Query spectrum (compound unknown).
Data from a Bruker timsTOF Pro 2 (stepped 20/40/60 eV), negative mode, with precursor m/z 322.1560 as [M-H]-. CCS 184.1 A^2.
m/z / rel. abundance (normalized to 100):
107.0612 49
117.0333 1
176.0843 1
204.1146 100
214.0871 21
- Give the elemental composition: C19H21N3O2
- What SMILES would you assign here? Cc1ccnc(NC(=O)C2CCCN2C(=O)Cc2ccccc2)c1
